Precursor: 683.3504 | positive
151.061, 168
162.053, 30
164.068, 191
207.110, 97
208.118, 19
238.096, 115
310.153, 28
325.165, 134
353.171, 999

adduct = [2M+Na]+
formula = C16H22N6O2
fragments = 353.171 C16H22N6NaO2+, 164.068 C7H11NNaO2+, 151.061 C6H7N4O+
smiles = CN(C)C(=O)CC1(O)CCCN(c2nnnn2-c2ccccc2)C1
instrument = Bruker timsTOF Pro 2
collision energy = 40 eV
ccs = 250.4
